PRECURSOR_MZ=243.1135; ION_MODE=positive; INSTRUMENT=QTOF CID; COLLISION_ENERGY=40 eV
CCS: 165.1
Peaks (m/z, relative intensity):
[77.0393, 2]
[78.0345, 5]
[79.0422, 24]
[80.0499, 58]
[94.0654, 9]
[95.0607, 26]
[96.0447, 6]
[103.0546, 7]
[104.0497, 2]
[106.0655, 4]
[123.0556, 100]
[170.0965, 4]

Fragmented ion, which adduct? [M+H]+. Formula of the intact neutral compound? C14H14N2O2. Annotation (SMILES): O=C(NC(CO)c1ccccc1)c1ccncc1. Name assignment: N-[(1R)-2-hydroxy-1-phenylethyl]pyridine-4-carboxamide.
